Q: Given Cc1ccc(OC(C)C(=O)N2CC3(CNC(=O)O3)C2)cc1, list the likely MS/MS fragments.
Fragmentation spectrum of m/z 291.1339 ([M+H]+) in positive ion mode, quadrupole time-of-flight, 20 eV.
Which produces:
+++ (> 30 %): 129.0665 / 135.0811. ++ (5–30 %): 107.0860 / 155.0821 / 183.0771 / 184.0848 / 291.1343.
Ion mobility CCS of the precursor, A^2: 174.7
